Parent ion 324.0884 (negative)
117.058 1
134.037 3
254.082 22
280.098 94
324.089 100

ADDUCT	[M-H]-
FORMULA	C18H15NO5
FRAGMENTS	280.098 C17H14NO3-, 254.082 C15H12NO3-, 134.037 C8H6O2-
GROUPS	carboxylic acid; amide; benzene ring
SMILES	O=C(O)c1ccc2c(c1)CCN2C(=O)c1ccc2c(c1)OCCO2
INSTRUMENT	Bruker timsTOF Pro 2
COLLISION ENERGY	stepped 20/40/60 eV
CCS	188.5
